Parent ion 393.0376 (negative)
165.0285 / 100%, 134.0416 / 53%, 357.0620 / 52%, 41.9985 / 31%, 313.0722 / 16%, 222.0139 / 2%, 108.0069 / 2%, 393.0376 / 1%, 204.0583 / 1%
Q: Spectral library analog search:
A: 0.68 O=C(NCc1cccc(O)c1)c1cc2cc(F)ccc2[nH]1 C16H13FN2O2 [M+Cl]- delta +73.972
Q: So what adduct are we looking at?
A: [M+Cl]-
Q: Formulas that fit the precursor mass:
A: C14H10F4N4O3 (-2.0 ppm), C16H20Cl2N2OS (+2.4 ppm), C11H19O11P (+4.7 ppm); 72 CHNOPSFCl formulas within 5 ppm
Q: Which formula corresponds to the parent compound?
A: C14H10F4N4O3
Q: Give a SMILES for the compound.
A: O=c1onc(Cc2ccc(F)cc2)n1Cc1nc(CC(F)(F)F)no1
Q: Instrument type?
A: Orbitrap ID-X
Q: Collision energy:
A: NCE 15
